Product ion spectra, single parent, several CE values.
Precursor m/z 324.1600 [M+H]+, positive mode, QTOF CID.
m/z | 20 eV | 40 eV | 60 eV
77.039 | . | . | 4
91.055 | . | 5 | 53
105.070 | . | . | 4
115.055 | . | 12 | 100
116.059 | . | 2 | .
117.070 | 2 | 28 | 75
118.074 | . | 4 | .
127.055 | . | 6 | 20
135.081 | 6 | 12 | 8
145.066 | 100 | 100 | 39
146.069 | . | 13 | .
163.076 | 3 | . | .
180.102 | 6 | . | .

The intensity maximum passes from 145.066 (C10H9O+) at low energy to 115.055 (C9H7+) at high energy.
Fragmentation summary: 145.066 C10H9O+; 135.081 C9H11O+; 127.055 C10H7+; 117.070 C9H9+; 115.055 C9H7+; 91.055 C7H7+
Suggest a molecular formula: C20H21NO3
What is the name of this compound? N-[1-(1-benzofuran-2-yl)ethyl]-2-(3-methoxy-4-methylphenyl)acetamide
Elucidated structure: COc1cc(CC(=O)NC(C)c2cc3ccccc3o2)ccc1C
